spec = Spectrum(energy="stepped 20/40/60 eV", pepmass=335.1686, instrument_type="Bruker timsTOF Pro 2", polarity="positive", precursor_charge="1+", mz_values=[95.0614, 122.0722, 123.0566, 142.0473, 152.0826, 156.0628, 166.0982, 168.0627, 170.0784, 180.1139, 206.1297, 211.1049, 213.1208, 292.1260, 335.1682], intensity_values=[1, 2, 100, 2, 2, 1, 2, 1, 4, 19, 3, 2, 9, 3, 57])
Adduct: [M+H]+
Formula: C17H20F2N4O
Smiles: Cc1[nH]nc(C(=O)N2CCCN(c3ccc(F)c(F)c3)CC2)c1C
